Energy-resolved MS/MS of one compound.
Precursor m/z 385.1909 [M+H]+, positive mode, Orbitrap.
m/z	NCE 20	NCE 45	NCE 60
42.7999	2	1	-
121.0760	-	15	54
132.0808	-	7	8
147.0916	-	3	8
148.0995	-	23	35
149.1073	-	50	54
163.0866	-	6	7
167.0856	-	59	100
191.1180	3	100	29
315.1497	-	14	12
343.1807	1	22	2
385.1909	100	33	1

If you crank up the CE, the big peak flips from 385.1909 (C25H25N2O2+) to 167.0856 (C13H11+).
Fragments: 343.1807 C23H23N2O+, 315.1497 C21H19N2O+, 191.1180 C11H15N2O+, 167.0856 C13H11+, 149.1073 C9H13N2+, 148.0995 C9H12N2+, 121.0760 C7H9N2+
Formula: C25H24N2O2
Smiles: CC(=O)N1CCCc2cc(NC(=O)Cc3ccc(-c4ccccc4)cc3)ccc21
